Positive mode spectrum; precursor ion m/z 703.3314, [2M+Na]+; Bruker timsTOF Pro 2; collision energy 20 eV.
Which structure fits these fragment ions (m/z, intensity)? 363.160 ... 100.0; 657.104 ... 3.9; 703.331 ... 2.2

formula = C19H21FN4O
rdbe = 11
